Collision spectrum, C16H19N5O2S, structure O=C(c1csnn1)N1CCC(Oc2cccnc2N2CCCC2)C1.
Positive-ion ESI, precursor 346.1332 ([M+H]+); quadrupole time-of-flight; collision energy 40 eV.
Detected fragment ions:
165.103	999
163.087	294
154.032	134
126.037	118
126.001	36
123.056	277
112.022	146
111.056	36
86.990	49
84.974	36
70.065	63
68.050	92
